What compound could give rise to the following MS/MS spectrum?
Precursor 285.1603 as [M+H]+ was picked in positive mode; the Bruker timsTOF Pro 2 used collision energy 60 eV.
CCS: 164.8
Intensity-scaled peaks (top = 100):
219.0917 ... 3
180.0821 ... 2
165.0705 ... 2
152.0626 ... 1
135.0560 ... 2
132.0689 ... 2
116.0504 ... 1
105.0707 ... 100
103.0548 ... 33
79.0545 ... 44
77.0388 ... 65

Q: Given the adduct [M+H]+, what is the neutral mass? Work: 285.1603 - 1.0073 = 284.1530 Da.
Mass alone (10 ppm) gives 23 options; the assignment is C17H20N2O2, error +1.9 ppm, RDBE 9.
So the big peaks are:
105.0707 C8H9+, loss of C9H12N2O2
103.0548 C8H7+, loss of C9H14N2O2
79.0545 C6H7+, loss of C11H14N2O2
77.0388 C6H5+, loss of C11H16N2O2; phenyl
Which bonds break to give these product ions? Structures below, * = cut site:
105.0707 *Cc1ccccc1C
103.0548 *Cc1ccccc1C
Record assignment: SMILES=O=C(COC)Nc1ccccc1NCc1ccccc1C; formula=C17H20N2O2
